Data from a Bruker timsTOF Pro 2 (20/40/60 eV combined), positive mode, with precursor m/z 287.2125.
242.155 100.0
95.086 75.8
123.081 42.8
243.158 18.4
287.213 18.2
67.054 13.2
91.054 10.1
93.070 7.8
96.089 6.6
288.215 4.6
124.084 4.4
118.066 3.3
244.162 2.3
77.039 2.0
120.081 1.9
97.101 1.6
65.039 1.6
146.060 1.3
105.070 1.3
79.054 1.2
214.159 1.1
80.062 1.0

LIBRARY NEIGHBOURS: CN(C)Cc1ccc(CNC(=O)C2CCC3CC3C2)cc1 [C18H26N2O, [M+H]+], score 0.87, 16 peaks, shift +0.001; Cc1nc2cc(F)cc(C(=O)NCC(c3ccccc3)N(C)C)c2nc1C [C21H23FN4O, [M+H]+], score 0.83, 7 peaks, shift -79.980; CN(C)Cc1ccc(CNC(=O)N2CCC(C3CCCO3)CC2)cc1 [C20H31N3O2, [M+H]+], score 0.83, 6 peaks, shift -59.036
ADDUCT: [M+H]+
FORMULA: C18H26N2O
PRECURSOR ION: C18H27N2O+
FRAGMENTS: 242.155 C16H20NO+, 123.081 C8H11O+, 118.066 C8H8N+, 95.086 C7H11+, 93.070 C7H9+, 91.054 C7H7+, 67.054 C5H7+
NEUTRAL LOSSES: C2H7N (dimethylamine or ethylamine) to 242.155
DIAGNOSTIC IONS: 91.054 = benzyl/tropylium
SMILES: CN(C)Cc1ccc(CNC(=O)C23CCCCC2C3)cc1
NAME: N-({4-[(dimethylamino)methyl]phenyl}methyl)bicyclo[4.1.0]heptane-1-carboxamide
